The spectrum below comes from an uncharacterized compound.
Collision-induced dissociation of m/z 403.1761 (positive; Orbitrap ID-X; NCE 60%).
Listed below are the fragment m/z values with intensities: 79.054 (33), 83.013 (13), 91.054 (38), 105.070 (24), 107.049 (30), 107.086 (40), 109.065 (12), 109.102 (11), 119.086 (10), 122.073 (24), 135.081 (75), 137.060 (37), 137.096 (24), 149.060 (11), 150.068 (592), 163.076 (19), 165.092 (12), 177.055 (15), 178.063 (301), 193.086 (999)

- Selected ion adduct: [M+H]+
- Which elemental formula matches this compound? C22H26O7
- Assign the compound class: Phenylpropanoids and polyketides / Depsides and depsidones
- Structure, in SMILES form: Cc1c(C)c(C(=O)Oc2c(C)c(C)c(C(=O)O)c(OC)c2C)c(OC)c(C)c1O
- Exam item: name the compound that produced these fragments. 4-(4-hydroxy-2-methoxy-3,5,6-trimethylbenzoyl)oxy-2-methoxy-3,5,6-trimethylbenzoic acid
